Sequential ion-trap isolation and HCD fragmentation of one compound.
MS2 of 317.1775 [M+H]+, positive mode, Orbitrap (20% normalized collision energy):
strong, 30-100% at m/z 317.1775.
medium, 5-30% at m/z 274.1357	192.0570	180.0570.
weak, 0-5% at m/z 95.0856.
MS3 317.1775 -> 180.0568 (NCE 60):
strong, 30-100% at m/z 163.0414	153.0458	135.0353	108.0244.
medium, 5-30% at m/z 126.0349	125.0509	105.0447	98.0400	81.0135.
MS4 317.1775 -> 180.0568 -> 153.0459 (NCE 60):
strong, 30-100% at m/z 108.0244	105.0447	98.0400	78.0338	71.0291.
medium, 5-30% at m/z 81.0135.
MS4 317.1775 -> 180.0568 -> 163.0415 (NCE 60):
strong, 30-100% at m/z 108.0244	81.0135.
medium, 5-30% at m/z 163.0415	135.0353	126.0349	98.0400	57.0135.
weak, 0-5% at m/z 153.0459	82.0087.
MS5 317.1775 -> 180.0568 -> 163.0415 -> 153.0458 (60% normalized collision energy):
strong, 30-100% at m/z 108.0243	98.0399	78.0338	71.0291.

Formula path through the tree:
C17H22FN4O+ -(C9H15N)-> C8H7FN3O+ -(CHN)-> C7H6FN2O+
Question: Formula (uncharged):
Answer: C17H21FN4O
Question: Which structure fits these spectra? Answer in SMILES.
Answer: CN1CCC2(CCCN2C(=O)c2cc(F)cc3[nH]cnc23)CC1
